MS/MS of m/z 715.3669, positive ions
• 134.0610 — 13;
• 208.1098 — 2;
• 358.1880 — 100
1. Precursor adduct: [2M+H]+
2. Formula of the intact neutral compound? C18H23N5O3
3. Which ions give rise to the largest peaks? 358.1880 C18H24N5O3+; 134.0610 C8H8NO+
4. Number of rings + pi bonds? 10
5. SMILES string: Cc1noc(C2CN(C3CN(C(=O)Cc4ccncc4C)C3)CCO2)n1
6. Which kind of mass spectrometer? Bruker timsTOF Pro 2
7. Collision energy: 20/40/60 eV combined
8. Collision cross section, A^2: 260.6
